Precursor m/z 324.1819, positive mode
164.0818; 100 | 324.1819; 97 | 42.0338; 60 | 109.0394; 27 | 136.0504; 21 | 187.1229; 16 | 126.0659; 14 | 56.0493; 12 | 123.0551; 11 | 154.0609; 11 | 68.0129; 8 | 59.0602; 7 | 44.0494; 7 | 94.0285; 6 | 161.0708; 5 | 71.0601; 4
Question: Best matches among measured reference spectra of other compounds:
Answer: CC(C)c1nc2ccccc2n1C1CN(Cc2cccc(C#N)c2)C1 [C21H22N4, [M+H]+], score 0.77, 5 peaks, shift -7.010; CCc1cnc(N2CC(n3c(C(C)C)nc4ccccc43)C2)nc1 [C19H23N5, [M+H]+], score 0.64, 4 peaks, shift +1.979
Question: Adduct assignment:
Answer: [M+H]+
Question: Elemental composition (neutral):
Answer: C18H21N5O
Question: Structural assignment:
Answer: CC(C)c1nc2ccccc2n1C1CN(c2cc(=O)n(C)cn2)C1
Question: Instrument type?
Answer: Orbitrap ID-X, MSn scans merged into one pseudo-MS2
Question: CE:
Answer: merged NCE 20/30/40/60
